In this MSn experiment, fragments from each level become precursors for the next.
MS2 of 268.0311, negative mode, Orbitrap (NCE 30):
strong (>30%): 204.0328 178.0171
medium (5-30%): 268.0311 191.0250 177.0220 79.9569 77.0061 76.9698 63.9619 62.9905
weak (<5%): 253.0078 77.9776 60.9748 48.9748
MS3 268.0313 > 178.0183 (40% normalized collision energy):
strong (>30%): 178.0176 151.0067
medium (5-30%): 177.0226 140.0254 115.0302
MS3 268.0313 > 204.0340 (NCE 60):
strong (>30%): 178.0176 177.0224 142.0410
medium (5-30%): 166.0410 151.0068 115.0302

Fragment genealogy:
C11H11ClN3OS- -(C3H6OS)-> C8H5ClN3-
C11H11ClN3OS- -(CH4OS)-> C10H7ClN3-
Name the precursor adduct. [M-H]-
Based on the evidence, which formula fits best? C11H12ClN3OS
Structure, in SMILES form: C[S+]([O-])CCNc1ccc2cc(Cl)cnc2n1
